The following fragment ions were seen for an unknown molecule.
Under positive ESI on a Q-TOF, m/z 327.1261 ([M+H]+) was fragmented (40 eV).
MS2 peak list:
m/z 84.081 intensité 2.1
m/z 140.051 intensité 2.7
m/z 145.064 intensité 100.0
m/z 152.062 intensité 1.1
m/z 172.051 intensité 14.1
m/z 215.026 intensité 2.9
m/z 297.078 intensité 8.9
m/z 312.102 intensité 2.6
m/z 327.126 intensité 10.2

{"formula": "C17H15FN4O2", "smiles": "COc1ccc(N(C)C(=O)c2ccc(-n3cnnc3)cc2)cc1F"}
